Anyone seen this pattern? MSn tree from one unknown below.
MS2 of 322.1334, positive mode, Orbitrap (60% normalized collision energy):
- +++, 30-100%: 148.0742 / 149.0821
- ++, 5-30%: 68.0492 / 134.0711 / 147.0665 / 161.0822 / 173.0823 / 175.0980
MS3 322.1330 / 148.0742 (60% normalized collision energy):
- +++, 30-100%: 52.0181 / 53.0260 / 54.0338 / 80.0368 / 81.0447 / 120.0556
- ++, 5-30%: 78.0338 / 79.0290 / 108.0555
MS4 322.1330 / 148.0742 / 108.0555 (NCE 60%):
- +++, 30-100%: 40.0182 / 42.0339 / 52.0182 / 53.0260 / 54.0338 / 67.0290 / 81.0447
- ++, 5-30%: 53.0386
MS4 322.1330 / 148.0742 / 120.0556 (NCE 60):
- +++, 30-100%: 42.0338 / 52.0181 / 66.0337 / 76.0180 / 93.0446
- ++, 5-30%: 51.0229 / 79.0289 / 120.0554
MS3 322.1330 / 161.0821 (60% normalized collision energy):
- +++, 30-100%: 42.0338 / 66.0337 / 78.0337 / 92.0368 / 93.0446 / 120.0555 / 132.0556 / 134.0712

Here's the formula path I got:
C14H20N5O2S+, minus C7H12NO2S gives C7H8N4+, minus C2H2N gives C5H6N3+
C14H20N5O2S+, minus C7H12NO2S gives C7H8N4+, minus CH2N gives C6H6N3+
C14H20N5O2S+, minus C6H11NO2S gives C8H9N4+
adduct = [M+H]+
formula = C14H19N5O2S
smiles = Cc1cc2c(N3CCN(S(=O)(=O)C4CC4)CC3)nccn2n1
name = 1-(cyclopropanesulfonyl)-4-{2-methylpyrazolo[1,5-a]pyrazin-4-yl}piperazine
